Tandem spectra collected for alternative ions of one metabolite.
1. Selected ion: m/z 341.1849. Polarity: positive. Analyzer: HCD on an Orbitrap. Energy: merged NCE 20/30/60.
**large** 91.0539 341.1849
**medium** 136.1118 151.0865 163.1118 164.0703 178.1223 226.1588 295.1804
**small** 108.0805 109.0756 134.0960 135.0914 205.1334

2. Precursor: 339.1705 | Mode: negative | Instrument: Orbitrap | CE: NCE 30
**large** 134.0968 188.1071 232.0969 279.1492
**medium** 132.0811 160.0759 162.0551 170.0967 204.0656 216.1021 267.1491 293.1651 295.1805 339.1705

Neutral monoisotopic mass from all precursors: 340.1776 from 341.1849 as [M+H]+; 340.1778 from 339.1705 as [M-H]-.
- Best-fit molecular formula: C20H24N2O3
- Fragment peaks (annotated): from the [M-H]- precursor, 279.1492 C18H19N2O-, 232.0969 C13H14NO3-, 216.1021 C13H14NO2-, 188.1071 C12H14NO-, 134.0968 C9H12N-
- Give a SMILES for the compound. CCc1cccc(C)c1NC(=O)CC(NCc1ccccc1)C(=O)O
- Chemical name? 2-(benzylamino)-4-((2-ethyl-6-methylphenyl)amino)-4-oxobutanoic acid
